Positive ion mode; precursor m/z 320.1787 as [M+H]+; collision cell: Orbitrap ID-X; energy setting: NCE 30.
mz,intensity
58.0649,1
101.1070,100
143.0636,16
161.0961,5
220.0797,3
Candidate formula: C17H25N3OS
Structural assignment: CN1CCN(C(=S)NC(=O)c2ccc(C(C)(C)C)cc2)CC1
